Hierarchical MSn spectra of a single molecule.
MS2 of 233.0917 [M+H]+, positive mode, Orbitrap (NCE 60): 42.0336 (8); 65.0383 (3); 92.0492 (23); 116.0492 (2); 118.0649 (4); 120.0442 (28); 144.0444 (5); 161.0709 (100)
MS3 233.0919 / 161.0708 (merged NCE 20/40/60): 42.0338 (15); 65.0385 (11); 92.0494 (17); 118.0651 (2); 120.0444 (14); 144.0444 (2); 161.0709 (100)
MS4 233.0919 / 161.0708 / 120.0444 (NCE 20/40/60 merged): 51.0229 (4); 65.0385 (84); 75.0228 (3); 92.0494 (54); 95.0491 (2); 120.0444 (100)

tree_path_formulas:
C12H13N2O3+, minus C3H4O2 gives C9H9N2O+, minus C2H3N gives C7H6NO+
FORMULA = C12H12N2O3
SMILES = Cc1nc2ccccc2c(=O)n1C(C)C(=O)O
